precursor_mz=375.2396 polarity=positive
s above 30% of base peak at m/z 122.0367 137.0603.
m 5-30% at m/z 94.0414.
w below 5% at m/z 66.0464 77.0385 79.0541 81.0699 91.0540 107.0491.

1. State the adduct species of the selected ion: [M+H]+
2. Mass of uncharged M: 374.2318
3. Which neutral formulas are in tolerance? C20H30N4O3 (+1.4 ppm), C16H34F3N2O2P (+3.5 ppm), C14H31N8O2P (+4.2 ppm), C19H34O7 (+5.0 ppm), C25H30N2O (-9.3 ppm); 32 CHNOPSFCl formulas within 10 ppm
4. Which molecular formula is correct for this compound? C20H30N4O3
5. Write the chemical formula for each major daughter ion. 137.0603 C8H9O2+, 122.0367 C5H4N3O+, 94.0414 C4H4N3+
6. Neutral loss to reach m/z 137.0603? C12H22N4O
7. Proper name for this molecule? 1-[(5-ethyl-1,2,4-oxadiazol-3-yl)methyl]-4-{[3-methoxy-4-(propan-2-yloxy)phenyl]methyl}piperazine
8. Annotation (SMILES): CCc1nc(CN2CCN(Cc3ccc(OC(C)C)c(OC)c3)CC2)no1
9. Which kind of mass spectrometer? Bruker timsTOF Pro 2
10. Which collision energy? 60 eV
11. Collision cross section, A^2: 202.7
